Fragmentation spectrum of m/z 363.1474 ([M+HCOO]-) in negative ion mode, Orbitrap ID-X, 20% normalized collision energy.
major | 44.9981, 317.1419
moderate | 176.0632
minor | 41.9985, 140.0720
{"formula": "C16H19FN4O2", "smiles": "O=C(Nc1cnn(-c2ccccc2F)c1)NC1CCC(O)CC1"}
